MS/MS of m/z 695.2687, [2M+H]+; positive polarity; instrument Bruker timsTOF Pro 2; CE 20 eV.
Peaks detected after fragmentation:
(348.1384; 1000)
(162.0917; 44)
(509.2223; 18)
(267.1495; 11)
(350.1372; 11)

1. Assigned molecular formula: C17H21N3O3S
2. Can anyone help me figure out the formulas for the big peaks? 162.0917 C10H12NO+
3. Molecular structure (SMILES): Cc1cc(C(=O)Nc2ccc(CS(N)(=O)=O)cc2)c(C)n1C1CC1
